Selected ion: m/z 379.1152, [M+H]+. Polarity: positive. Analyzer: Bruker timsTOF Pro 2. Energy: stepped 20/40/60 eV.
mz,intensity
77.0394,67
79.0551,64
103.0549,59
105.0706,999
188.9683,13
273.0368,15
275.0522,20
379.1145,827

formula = C18H22N2O3S2
fragments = 105.0706 C8H9+, 79.0551 C6H7+, 77.0394 C6H5+
diagnostic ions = 77.0394 = phenyl
rdbe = 9
smiles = c1(S(C)(=O)=O)csc(C(=O)NC2CCN(Cc3ccc(C)cc3)C2)c1
